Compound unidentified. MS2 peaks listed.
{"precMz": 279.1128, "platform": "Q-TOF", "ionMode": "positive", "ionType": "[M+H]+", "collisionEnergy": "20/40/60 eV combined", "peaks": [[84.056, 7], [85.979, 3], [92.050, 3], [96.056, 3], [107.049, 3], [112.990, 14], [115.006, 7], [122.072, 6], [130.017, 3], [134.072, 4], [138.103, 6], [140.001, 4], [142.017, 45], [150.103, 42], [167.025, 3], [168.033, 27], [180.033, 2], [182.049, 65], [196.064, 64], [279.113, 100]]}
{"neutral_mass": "278.1047", "precursor_ion": "C12H16ClN6+", "fragments": "196.064 C9H11ClN3+; 182.049 C8H9ClN3+; 168.033 C7H7ClN3+; 150.103 C8H12N3+; 142.017 C5H5ClN3+", "formula": "C12H15ClN6", "rdbe": "8", "groups": "aniline nitrogen; piperidine; pyrimidine; aryl chloride", "smiles": "c1nc(N2CCCCC2c2n[nH]c(C)n2)ncc1Cl"}
